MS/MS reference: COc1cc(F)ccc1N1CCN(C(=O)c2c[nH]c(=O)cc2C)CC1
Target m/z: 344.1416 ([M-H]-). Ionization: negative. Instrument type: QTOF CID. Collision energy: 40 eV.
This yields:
107.038/8% (C6H5NO-),108.046/29% (C6H6NO-),134.061/7% (C8H8NO-),150.056/5% (C8H8NO2-),151.050/6% (C7H7N2O2-),152.051/8% (C8H7FNO-),162.044/6%,163.052/17% (C8H7N2O2-),175.051/12% (C9H7N2O2-),177.067/100% (C9H9N2O2-),189.067/41% (C10H9N2O2-),344.143/25% (C18H19FN3O3-).
